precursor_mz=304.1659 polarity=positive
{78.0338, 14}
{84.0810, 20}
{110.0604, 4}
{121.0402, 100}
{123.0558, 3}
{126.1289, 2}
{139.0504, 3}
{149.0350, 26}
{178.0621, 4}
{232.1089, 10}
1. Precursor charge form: [M+H]+
2. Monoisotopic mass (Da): 303.1583
3. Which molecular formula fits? C16H21N3O3
4. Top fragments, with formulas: 232.1089 C12H14N3O2+; 178.0621 C8H8N3O2+; 149.0350 C7H5N2O2+; 123.0558 C6H7N2O+; 121.0402 C6H5N2O+; 110.0604 C6H8NO+; 84.0810 C5H10N+; 78.0338 C5H4N+
5. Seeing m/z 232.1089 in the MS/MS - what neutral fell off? C4H8O
6. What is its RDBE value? 8
7. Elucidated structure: NC(=O)c1ccc(C(=O)N2CCCC(OCC3CC3)C2)nc1
8. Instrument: Bruker timsTOF Pro 2
9. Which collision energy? 40 eV
10. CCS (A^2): 170.4
